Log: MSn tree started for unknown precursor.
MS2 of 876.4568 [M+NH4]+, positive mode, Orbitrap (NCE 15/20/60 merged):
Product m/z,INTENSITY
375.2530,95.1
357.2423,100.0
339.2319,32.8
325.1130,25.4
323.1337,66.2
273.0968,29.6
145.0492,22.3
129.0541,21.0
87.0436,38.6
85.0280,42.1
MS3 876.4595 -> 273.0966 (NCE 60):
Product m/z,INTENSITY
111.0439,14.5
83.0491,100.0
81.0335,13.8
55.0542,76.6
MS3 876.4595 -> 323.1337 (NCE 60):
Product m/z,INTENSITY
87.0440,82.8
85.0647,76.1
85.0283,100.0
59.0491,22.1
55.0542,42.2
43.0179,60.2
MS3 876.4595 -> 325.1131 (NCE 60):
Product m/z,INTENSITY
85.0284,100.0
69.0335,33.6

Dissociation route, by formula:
C42H70NO18+ -(C30H53NO11)-> C12H17O7+
C42H70NO18+ -(C29H47NO9)-> C13H23O9+
C42H70NO18+ -(C30H49NO8)-> C12H21O10+
- What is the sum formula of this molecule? C42H66O18
- Which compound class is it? Steroids and steroid derivatives / Steroid lactones
- Deduced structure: COC1CC(OC2CCC3(C)C(CCC4C3CCC3(C)C(C5=CC(=O)OC5)C(O)CC43O)C2)OC(C)C1OC1OC(COC2OC(CO)C(O)C(O)C2O)C(O)C(O)C1O
